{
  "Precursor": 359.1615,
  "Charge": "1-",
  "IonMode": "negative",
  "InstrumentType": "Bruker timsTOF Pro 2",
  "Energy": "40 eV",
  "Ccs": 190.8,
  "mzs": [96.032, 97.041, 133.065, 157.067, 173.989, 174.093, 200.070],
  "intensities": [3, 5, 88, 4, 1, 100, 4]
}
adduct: [M+HCOO]-
candidate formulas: C18H22N2O3 (+0.8 ppm), C16H24F2N2S (+1.5 ppm), C8H20F2N8O3 (+2.1 ppm), C10H26N4O5S (+2.9 ppm), C13H22F4N2O2 (+5.0 ppm); 37 CHNOPSFCl formulas within 10 ppm
formula: C18H22N2O3
smiles: Cc1c(C(C)NC(=O)NC2C=CC(CO)C2)oc2ccccc12
